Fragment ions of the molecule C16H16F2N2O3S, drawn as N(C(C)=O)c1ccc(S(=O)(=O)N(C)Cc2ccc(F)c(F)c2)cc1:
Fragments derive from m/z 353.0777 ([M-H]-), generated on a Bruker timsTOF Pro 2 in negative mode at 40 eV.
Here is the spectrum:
|#|m/z (Th)|I|annotation|
|---:|---:|---:|---:|
|1|91.042|3||
|2|92.050|2|C6H6N-|
|3|118.031|7||
|4|133.054|100|C8H7NO-|
|5|134.025|7||
|6|147.057|3||
|7|149.048|25||
|8|162.080|4||
